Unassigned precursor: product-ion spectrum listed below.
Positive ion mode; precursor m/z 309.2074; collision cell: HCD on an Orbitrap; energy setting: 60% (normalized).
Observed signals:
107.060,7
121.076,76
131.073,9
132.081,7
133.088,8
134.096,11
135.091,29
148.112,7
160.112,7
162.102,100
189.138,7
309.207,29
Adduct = [M+H]+
Neutral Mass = 308.2001
Fragments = 162.102 C9H12N3+; 134.096 C9H12N+; 121.076 C7H9N2+
Formula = C19H24N4
Rdbe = 10
Smiles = c1cc(C)c(C)c(N2CCN(c3ncnc4c3CCC4)CC2)c1
